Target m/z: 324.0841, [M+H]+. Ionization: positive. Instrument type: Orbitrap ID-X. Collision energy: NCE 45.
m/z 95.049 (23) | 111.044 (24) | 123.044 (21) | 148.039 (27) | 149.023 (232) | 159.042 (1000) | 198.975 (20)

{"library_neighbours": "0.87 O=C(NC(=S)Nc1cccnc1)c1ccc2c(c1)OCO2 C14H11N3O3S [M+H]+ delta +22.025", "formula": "C16H12F3NO3", "smiles": "O=C(NCc1cccc(C(F)(F)F)c1)c1ccc2c(c1)OCO2", "name": "N-[3-(trifluoromethyl)benzyl]-1,3-benzodioxole-5-carboxamide"}
